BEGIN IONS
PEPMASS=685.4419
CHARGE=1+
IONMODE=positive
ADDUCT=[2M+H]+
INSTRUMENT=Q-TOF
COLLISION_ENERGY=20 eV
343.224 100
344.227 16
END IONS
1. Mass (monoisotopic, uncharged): 342.2168
2. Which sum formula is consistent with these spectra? C18H26N6O
